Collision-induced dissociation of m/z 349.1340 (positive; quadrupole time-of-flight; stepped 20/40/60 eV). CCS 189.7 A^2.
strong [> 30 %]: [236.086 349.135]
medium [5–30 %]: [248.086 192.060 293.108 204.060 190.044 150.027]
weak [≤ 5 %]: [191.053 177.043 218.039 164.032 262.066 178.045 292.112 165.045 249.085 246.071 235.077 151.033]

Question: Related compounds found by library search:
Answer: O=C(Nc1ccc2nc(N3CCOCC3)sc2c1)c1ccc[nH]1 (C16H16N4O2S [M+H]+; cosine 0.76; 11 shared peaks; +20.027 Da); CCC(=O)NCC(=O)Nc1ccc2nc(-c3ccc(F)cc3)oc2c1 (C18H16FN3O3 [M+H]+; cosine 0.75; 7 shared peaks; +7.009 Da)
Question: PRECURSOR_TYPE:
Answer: [M+H]+
Question: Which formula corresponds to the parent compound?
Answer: C16H20N4O3S
Question: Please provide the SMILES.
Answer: CCC(=O)NCC(=O)Nc1ccc2nc(N3CCOCC3)sc2c1
